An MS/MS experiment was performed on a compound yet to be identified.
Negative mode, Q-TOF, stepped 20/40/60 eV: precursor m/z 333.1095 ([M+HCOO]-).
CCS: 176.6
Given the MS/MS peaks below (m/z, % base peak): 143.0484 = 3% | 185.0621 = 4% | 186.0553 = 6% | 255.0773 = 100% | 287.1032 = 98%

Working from [M+HCOO]-: M = 333.1095 - 44.9982 = 288.1113 Da.
Elemental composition C15H16N2O4 (+1.0 ppm, RDBE 9), picked from 39 formulas within 10 ppm.
Consistent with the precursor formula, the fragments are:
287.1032 C15H15N2O4-, loss of formic acid from the adduct (CH2O2)
255.0773 C14H11N2O3-, loss of C2H6O3
186.0553 C11H8NO2-, loss of C5H9NO4
185.0621 C12H9O2-, loss of C4H8N2O4
Fragment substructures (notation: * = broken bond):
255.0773 *CC(NC(=O)c1cccc(-c2ccoc2)c1)C(N)=O
186.0553 *NC(=O)c1cccc(-c2ccoc2)c1
So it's COCC(NC(=O)c1cccc(-c2ccoc2)c1)C(N)=O, which fits C15H16N2O4.
